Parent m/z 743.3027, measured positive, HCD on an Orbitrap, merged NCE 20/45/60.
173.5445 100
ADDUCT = [M+Na]+
FORMULA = C37H48N6O5S2
